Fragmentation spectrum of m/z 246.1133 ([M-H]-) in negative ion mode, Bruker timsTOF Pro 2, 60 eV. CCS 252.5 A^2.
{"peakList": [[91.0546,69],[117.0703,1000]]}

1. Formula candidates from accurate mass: C14H17NO3 (-1.1 ppm), C9H17F4NO2 (+4.2 ppm), C12H16F3NO (+8.8 ppm); 10 CHNOPSFCl formulas within 10 ppm
2. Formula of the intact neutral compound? C14H17NO3
3. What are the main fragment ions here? 117.0703 C9H9-, 91.0546 C7H7-
4. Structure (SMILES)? O=C(O)C(=O)N1CCC(Cc2ccccc2)CC1
5. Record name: 2-(4-benzylpiperidin-1-yl)-2-oxoacetic acid
